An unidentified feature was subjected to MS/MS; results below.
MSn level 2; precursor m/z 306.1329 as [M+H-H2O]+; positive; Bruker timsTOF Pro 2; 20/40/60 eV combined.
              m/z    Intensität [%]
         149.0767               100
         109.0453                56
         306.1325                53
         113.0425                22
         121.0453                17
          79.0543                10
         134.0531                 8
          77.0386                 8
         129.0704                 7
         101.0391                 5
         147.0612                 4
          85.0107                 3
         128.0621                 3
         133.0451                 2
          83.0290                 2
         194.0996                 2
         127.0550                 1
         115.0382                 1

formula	C17H22FNO2S
name	1-(3-fluorophenyl)-N-[(4-hydroxythian-4-yl)methyl]cyclobutane-1-carboxamide
smiles	O=C(NCC1(O)CCSCC1)C1(c2cccc(F)c2)CCC1
